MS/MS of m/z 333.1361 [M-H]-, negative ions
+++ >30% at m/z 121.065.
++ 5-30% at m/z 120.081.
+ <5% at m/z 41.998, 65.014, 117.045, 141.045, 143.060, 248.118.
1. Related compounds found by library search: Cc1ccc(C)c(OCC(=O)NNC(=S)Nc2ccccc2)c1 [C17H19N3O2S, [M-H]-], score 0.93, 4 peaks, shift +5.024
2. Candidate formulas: C19H18N4O2 (+1.2 ppm), C13H24Cl2N6 (-1.7 ppm), C9H24FN4O6P (+4.9 ppm); 30 CHNOPSFCl formulas within 5 ppm
3. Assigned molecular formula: C19H18N4O2
4. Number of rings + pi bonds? 13
5. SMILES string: Cc1cc(C)cc(OCC(=O)NN=Cc2cnc3ccccc3n2)c1
6. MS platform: Orbitrap ID-X
7. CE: NCE 60%
